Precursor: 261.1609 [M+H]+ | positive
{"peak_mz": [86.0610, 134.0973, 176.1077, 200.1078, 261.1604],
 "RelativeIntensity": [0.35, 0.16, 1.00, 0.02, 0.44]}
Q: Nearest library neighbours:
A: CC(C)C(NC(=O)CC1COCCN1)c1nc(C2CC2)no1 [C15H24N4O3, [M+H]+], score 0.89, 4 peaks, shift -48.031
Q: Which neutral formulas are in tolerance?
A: C13H25O3P (-2.0 ppm), C15H20N2O2 (+4.4 ppm), C10H20F4N2O (+9.4 ppm), C10H18F2N6 (-9.5 ppm); 9 CHNOPSFCl formulas within 10 ppm
Q: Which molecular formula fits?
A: C15H20N2O2
Q: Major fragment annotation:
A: 176.1077 C11H14NO+; 134.0973 C9H12N+; 86.0610 C4H8NO+
Q: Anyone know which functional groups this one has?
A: amide, secondary amine, benzene ring, morpholine
Q: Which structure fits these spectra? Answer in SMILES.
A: CC1Cc2ccccc2N1C(=O)CC1COCCN1
Q: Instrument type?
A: Bruker timsTOF Pro 2
Q: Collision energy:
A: 20 eV
